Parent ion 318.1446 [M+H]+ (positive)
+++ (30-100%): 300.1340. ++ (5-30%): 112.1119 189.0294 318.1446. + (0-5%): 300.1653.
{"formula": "C16H19N3O4", "fragments": "300.1340 C16H18N3O3+, 189.0294 C9H5N2O3+, 112.1119 C7H14N+", "smiles": "CC(C)(O)C1CCCN1C(=O)c1ccc2[nH]c(=O)c(=O)[nH]c2c1", "instrument": "Orbitrap ID-X", "collision_energy": "15% (normalized)"}
